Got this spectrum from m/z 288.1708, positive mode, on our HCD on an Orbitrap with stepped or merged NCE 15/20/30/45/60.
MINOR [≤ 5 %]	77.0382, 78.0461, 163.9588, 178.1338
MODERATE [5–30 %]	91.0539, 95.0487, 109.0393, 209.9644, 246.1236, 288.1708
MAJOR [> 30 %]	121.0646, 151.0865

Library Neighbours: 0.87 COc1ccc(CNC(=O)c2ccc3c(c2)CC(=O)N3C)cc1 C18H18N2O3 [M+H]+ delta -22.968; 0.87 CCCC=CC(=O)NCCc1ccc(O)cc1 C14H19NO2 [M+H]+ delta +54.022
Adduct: [M+H]+
Formula: C16H21N3O2
Groups: amide, methoxy, benzene ring, pyrazole
Smiles: COc1ccc(CNC(=O)c2cnn(C(C)C)c2C)cc1
